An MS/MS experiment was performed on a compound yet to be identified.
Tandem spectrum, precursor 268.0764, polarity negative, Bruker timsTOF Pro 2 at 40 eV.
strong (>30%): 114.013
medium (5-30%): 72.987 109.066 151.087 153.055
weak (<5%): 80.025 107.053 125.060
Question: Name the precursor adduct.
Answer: [M-H]-
Question: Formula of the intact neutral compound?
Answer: C11H15N3O3S
Question: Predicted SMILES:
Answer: N(C(=O)C1CCCCC1C(=O)O)c1nnc(C)s1
